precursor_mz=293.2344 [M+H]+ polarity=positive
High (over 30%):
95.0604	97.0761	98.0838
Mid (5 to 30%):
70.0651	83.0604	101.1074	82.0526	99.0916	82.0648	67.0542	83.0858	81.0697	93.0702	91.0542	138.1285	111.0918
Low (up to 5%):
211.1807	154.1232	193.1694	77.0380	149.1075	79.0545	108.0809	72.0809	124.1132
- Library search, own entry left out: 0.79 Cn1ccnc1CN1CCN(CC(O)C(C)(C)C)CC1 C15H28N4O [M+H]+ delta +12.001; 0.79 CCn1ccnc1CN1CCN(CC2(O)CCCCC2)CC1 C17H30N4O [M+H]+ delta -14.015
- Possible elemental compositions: C13H29FN4O2 (-1.1 ppm), C16H28N4O (+2.8 ppm), C15H33ClN2O (-3.5 ppm), C15H32O5 (+7.4 ppm), C13H32N4OS (-8.8 ppm); 7 CHNOPSFCl formulas within 10 ppm
- Composition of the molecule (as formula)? C16H28N4O
- Double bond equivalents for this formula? 5
- Best-matching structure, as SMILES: Cn1ccnc1CN1CCN(CC2(O)CCCCC2)CC1
- Instrument: Bruker timsTOF Pro 2
- Collision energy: 60 eV
- Collision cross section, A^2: 167.1
